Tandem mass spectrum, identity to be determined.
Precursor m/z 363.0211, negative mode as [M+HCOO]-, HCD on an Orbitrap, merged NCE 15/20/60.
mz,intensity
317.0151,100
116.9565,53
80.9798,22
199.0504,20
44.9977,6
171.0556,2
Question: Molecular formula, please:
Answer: C15H11ClN2O2S
Question: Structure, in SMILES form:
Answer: O=C(NCc1cncc(-c2ccoc2)c1)c1ccc(Cl)s1
